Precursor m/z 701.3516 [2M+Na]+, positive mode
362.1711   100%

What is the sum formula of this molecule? C17H21N7O
Formula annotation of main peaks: 362.1711 C17H21N7NaO+
Instrument: Bruker timsTOF Pro 2
CE: 60 eV
Collision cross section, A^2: 267.4
